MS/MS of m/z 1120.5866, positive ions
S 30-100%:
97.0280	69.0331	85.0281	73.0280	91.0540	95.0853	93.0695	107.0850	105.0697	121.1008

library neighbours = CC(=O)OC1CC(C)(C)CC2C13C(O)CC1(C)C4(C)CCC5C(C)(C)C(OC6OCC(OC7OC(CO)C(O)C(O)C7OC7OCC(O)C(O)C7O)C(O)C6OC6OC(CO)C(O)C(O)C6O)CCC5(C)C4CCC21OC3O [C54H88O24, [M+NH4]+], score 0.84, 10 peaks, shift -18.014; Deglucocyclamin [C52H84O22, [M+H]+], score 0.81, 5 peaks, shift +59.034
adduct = [M+NH4]+
formula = C54H86O23
class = Prenol lipids / Triterpenoids
smiles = C=C(C)C(C)C1OC23CC4(CO2)C(CCC2C5(C)CCC(OC6OCC(O)C(OC7OC(CO)C(O)C(OC8OCC(O)C(O)C8O)C7O)C6OC6OC(CO)C(O)C6O)C(C)(C)C5CCC24C)C3C(C)(O)C1OC(C)=O
instrument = Orbitrap ID-X
collision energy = 60% (normalized)
